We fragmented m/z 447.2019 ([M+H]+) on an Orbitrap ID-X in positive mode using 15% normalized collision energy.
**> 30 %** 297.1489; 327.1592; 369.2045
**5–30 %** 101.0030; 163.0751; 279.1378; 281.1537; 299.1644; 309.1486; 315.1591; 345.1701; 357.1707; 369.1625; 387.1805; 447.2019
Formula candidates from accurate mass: C15H32F2N6O3S2 (+0.2 ppm), C19H33F3O6S (-0.8 ppm), C24H30O8 (+1.2 ppm); 92 CHNOPSFCl formulas within 5 ppm
What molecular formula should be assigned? C24H30O8
Major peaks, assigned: 387.1805 C22H27O6+; 369.2045 C23H29O4+; 327.1592 C20H23O4+; 309.1486 C20H21O3+; 299.1644 C19H23O3+; 297.1489 C19H21O3+; 281.1537 C19H21O2+; 163.0751 C10H11O2+
What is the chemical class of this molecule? Carboxylic acids and derivatives / Dicarboxylic acids and derivatives
Which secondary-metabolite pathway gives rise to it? Terpenoids / Diterpenoids
SMILES: CC(=O)OCC12C(=O)CC(C)C3(CC(c4ccoc4)OC3OC(C)=O)C1CCCC21CO1
Title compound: Gnaphalidin
